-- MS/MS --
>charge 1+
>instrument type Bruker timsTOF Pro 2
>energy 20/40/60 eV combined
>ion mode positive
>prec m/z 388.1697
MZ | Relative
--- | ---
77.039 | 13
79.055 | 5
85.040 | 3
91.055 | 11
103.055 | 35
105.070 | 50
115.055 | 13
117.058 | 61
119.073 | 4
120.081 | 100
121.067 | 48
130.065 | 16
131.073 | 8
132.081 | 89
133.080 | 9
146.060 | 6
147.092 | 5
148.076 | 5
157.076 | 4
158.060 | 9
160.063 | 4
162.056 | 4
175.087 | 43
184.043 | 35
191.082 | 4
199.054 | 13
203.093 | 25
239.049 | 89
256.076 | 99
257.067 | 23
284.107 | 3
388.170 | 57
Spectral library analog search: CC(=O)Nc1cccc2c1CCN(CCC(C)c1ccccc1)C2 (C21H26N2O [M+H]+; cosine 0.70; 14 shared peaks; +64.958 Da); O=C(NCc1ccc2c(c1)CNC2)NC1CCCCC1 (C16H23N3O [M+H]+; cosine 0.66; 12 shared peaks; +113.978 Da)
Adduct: [M+H]+
What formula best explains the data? C20H25N3O3S
Fragment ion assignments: 132.081 C9H10N+; 120.081 C8H10N+; 117.058 C8H7N+
Best-matching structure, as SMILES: Cc1cc(S(N)(=O)=O)ccc1CNC(=O)N1CC(C)(C)C1c1ccccc1
